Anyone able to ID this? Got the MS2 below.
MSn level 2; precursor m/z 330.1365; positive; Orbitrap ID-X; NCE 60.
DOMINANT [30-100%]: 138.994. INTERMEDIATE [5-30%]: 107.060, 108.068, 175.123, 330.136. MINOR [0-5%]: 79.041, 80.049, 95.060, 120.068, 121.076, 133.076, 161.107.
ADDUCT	[M+H]+
FORMULA	C18H20ClN3O
SMILES	O=C(NCC1CCN(c2ccncc2)CC1)c1ccccc1Cl
